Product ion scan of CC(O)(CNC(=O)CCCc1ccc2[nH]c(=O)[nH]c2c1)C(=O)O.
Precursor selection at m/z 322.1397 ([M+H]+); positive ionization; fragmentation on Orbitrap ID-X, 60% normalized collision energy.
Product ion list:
mz = { 56.049, 74.060, 115.054, 120.066, 130.065, 133.076, 134.048, 142.065, 143.073, 147.055, 157.076, 161.071, 175.087, 185.071, 203.082 };
intensity = { 6, 22, 3, 2, 2, 3, 4, 4, 8, 100, 8, 24, 7, 22, 10 };
ann = ["C3H6N+", "C3H8NO+", "", "C4H10NO3+", "", "C8H9N2+", "C7H6N2O+", "", "", "C8H7N2O+", "C10H9N2+", "C9H9N2O+", "C10H11N2O+", "C11H9N2O+", "C11H11N2O2+"]
